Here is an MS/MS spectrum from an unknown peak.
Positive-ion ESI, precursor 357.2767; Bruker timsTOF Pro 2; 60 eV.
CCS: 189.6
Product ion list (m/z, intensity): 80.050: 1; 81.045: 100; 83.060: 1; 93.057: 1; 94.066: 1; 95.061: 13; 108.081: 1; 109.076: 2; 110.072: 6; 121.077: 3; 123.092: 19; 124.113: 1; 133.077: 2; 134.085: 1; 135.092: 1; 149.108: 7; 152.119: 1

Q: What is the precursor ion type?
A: [M+H]+
Q: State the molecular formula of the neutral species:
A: C20H32N6
Q: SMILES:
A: CC(C)n1cc(CNCC2CCCN(C3CC3)C2c2ccnn2C)cn1
